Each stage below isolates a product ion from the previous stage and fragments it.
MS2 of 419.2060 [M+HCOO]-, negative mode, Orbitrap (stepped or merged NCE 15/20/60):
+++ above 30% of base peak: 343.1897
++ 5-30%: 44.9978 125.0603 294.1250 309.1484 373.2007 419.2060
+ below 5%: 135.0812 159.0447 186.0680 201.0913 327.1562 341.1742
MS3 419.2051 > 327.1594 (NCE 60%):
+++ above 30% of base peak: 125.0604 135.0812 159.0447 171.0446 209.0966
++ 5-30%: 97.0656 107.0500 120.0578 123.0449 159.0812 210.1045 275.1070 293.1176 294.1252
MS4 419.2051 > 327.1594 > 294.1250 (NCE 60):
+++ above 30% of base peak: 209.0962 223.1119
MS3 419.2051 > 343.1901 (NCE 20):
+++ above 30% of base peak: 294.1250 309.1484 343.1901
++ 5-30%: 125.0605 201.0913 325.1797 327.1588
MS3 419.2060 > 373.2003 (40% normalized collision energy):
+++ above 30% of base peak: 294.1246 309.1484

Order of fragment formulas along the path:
C23H31O7- -(C3H8O3)-> C20H23O4- -(CH5O)-> C19H18O3-
C23H31O7- -(C2H4O3)-> C21H27O4-
C23H31O7- -(CH2O2)-> C22H29O5-
1. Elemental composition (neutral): C22H30O5
2. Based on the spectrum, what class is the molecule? Hydroxysteroids
3. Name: methylprednisolone
4. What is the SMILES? CC1CC2C(C(O)CC3(C)C2CCC3(O)C(=O)CO)C2(C)C=CC(=O)C=C12
